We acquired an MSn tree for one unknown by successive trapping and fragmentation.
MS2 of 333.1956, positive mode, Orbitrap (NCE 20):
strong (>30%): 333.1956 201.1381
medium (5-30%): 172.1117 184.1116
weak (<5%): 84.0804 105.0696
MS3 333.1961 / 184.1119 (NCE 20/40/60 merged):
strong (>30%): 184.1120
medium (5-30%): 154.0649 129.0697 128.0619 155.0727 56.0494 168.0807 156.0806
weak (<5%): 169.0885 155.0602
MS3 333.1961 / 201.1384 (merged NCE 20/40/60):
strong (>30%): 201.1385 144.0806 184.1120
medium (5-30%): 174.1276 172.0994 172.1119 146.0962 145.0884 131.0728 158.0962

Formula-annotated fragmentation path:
C22H25N2O+, minus C9H11NO gives C13H14N+
C22H25N2O+, minus C9H8O gives C13H17N2+
{"adduct": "[M+H]+", "formula": "C22H24N2O", "name": "1-(1-ETHYL-1,3,4,6-TETRAHYDRO-5H-AZEPINO[5,4,3-CD]INDOL-5-YL)-2-(2-METHYLPHENYL)-1-ETHANONE", "smiles": "c12cn(CC)c3cccc(c13)CN(C(=O)Cc1ccccc1C)CC2"}
